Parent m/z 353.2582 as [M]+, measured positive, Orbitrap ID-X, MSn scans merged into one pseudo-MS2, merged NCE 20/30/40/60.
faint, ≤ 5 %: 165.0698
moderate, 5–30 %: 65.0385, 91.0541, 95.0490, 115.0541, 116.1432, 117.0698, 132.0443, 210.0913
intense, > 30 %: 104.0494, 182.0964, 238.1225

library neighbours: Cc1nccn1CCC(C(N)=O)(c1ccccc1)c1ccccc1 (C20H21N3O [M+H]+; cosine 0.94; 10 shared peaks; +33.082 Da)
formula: C23H33N2O+
fragments: 238.1225 C16H16NO+, 210.0913 C14H12NO+, 182.0964 C13H12N+, 132.0443 C8H6NO+, 104.0494 C7H6N+
name: isopropamide
smiles: CC(C)[N+](C)(CCC(C(N)=O)(c1ccccc1)c1ccccc1)C(C)C
